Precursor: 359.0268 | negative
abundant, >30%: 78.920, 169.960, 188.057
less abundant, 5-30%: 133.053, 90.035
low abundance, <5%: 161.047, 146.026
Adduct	[M-H]-
Formula	C14H13BrN6O
Diagnostic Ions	78.920 = bromide
Smiles	Cn1ncc2c(NCC(=O)Nc3ccccc3Br)ncnc21
Instrument	Bruker timsTOF Pro 2
Collision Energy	40 eV
Ccs	173.2
